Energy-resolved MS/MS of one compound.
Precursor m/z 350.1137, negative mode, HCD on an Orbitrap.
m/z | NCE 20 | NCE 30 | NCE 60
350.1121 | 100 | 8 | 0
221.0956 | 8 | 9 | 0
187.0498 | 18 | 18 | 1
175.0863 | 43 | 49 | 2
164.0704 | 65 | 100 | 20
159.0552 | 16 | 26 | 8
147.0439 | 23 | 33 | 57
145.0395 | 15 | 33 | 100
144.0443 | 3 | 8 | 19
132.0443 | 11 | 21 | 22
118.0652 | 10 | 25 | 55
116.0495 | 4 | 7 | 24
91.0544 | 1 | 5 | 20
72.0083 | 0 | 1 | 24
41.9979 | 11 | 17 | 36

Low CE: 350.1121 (C19H16N3O4-) most intense. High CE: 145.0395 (C8H5N2O-) most intense.
{"adduct": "[M-H]-", "fragments": "187.0498 C10H7N2O2-, 164.0704 C9H10NO2-, 159.0552 C9H7N2O-, 145.0395 C8H5N2O-, 144.0443 C9H6NO-, 118.0652 C8H8N-, 116.0495 C8H6N-, 91.0544 C7H7-", "formula": "C19H17N3O4", "smiles": "O=C(Cn1ncc2ccccc2c1=O)NC(Cc1ccccc1)C(=O)O"}
